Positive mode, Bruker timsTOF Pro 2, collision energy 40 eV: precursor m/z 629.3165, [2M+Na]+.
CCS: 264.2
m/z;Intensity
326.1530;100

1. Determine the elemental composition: C18H22FNO2
2. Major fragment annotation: 326.1530 C18H22FNNaO2+
